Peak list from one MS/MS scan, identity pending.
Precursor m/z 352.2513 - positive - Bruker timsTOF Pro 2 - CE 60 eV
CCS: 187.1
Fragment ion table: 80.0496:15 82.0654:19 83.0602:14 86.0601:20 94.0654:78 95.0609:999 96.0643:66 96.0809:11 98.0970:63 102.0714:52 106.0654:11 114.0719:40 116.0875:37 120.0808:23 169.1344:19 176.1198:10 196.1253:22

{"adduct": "[M+H]+", "formula": "C18H30FN5O", "smiles": "CN(CC(=O)NCC1CCC1)CC1CC(F)CN1Cc1nccn1C"}
